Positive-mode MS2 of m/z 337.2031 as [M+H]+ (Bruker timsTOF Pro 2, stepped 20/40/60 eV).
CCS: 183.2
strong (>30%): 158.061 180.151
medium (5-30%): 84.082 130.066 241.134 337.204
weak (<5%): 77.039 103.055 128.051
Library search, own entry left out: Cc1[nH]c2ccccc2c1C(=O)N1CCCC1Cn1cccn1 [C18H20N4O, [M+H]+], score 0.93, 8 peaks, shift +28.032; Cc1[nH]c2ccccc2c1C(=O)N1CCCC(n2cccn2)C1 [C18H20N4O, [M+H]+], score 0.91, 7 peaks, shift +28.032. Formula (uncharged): C20H24N4O. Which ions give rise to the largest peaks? 241.134 C15H17N2O+; 180.151 C10H18N3+; 158.061 C10H8NO+; 130.066 C9H8N+; 84.082 C5H10N+. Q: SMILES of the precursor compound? Cc1cc(C)n(CC2CCCN2C(=O)c2c(C)[nH]c3ccccc23)n1.
